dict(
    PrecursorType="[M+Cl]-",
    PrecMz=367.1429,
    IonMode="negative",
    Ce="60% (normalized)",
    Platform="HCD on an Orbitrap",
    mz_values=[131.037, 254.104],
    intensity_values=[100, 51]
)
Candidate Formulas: C18H24N2O4 (-0.3 ppm), C18H30ClFS (-1.7 ppm), C14H28F3O3P (+2.1 ppm), C13H27F3N2O2S (-3.1 ppm); 20 CHNOPSFCl formulas within 5 ppm
Formula: C18H24N2O4
Rdbe: 8
Groups: amide; alcohol; methoxy; benzene ring; indole
Smiles: COc1ccc2cc(C(=O)NCC3(OCCO)CCCC3)[nH]c2c1
Name: N-((1-(2-hydroxyethoxy)cyclopentyl)methyl)-6-methoxy-1H-indole-2-carboxamide
